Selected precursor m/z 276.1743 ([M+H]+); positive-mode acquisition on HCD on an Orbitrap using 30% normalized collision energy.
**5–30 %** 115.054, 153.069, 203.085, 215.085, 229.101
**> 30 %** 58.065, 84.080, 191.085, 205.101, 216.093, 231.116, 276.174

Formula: C20H21N
Smiles: CN(C)CCC=C1c2ccccc2C=Cc2ccccc21
Name: cyclobenzaprine
